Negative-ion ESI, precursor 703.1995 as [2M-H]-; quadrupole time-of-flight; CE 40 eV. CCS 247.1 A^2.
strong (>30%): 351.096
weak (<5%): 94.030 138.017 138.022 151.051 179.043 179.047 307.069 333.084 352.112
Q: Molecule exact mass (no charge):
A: 352.1035
Q: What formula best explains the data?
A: C17H15F3N2O3
Q: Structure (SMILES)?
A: FC(F)(F)c1cccc(C2CC(O)CN2C(=O)c2cccc(=O)[nH]2)c1
